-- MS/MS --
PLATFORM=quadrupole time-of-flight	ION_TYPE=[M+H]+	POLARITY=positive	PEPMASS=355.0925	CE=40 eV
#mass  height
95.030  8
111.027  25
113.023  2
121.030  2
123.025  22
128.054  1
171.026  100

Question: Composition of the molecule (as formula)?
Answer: C16H16F2N2O3S
Question: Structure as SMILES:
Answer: O=C(CNC(=O)c1ccccc1OC(F)F)NCCc1cccs1
Question: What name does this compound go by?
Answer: 2-{[2-(difluoromethoxy)phenyl]formamido}-N-[2-(thiophen-2-yl)ethyl]acetamide
